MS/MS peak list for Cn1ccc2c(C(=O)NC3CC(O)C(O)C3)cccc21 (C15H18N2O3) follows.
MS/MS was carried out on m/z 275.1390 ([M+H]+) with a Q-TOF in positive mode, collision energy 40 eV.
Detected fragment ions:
S, >30%: 158.061 132.081 130.066 117.058
M, 5-30%: 103.054 91.055 83.050
W, <5%: 157.077 128.050 105.071 77.039
